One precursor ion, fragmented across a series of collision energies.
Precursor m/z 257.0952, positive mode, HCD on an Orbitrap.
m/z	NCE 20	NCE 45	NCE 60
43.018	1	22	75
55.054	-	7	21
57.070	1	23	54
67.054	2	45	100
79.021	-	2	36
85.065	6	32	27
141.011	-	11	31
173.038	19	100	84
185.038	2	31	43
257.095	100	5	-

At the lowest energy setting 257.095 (C11H17N2O3S+) is the base peak; at the highest, 67.054 (C5H7+) is.
ADDUCT	[M+H]+
FRAGMENTS	185.038 C7H9N2O2S+; 173.038 C6H9N2O2S+; 141.011 C5H5N2OS+; 85.065 C5H9O+; 67.054 C5H7+; 57.070 C4H9+; 55.054 C4H7+; 43.018 C2H3O+
FORMULA	C11H16N2O3S
SMILES	COC(=O)c1sc(NCC2CCCO2)nc1C
